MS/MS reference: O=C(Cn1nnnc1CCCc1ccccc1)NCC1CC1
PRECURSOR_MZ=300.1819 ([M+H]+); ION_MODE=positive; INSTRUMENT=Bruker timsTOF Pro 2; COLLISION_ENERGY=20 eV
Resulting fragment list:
{"peaks": [[91.055,9,"C7H7+"],[112.077,14,"C6H10NO+"],[119.086,4,"C9H11+"],[144.082,3],[146.097,9],[155.094,6,"C6H11N4O+"],[173.108,4],[203.119,10],[215.155,2],[218.130,8],[244.181,3],[257.166,40],[272.176,13],[300.183,100,"C16H22N5O+"]]}
CCS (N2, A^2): 173.9
